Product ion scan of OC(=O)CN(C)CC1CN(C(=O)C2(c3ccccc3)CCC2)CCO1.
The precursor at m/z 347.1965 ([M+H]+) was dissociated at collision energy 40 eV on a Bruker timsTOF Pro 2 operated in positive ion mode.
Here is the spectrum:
131.0860 (100) (C10H11+) | 103.0545 (27) (C8H7+) | 91.0545 (17) (C7H7+) | 129.0705 (5) (C10H9+) | 189.1229 (4) (C8H17N2O3+) | 116.0627 (3) (C9H8+) | 128.0705 (3) (C6H10NO2+) | 102.0555 (3) (C4H8NO2+)
Collision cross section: 177.8
